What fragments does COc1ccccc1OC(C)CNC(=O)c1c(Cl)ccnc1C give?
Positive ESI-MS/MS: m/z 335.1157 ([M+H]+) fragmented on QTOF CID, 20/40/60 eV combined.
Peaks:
strong (>30%): 126.011 [C6H5ClN+] 154.006 [C7H5ClNO+] 177.103 [C10H13N2O+] 197.048 [C9H10ClN2O+] 211.064 [C10H12ClN2O+] 335.116 [C17H20ClN2O3+]
medium (5-30%): 91.042 [C6H5N+] 120.081 [C8H10N+] 127.019 132.081 [C9H10N+] 133.077 141.033 148.076 [C9H10NO+] 154.042 155.050 161.071 [C9H9N2O+]
Ion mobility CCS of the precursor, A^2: 173.2
